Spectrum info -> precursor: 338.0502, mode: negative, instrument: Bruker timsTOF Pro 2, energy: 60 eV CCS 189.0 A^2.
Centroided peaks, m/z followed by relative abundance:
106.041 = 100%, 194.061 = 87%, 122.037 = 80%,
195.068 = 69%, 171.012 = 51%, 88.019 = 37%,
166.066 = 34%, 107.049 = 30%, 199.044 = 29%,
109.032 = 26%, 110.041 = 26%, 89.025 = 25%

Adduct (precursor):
[M-H]-
Precursor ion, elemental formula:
C15H13FNO5S-
Formula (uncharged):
C15H14FNO5S
What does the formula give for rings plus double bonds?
9
Structural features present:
carboxylic acid; methoxy; aniline nitrogen; sulfonamide; benzene ring; aryl fluoride
Predicted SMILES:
COc1ccc(S(=O)(=O)Nc2ccc(C(=O)O)cc2F)cc1C
